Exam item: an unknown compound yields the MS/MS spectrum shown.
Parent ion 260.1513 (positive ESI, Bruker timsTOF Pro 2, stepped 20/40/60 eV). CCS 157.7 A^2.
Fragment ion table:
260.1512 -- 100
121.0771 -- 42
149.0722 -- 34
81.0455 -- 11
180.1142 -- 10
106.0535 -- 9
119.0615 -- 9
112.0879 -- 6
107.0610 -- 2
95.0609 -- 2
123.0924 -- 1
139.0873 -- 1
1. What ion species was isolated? [M+H]+
2. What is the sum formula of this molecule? C13H17N5O
3. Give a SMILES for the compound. c1cnc(CN(C)C(=O)C2CCCc3nccn32)[nH]1
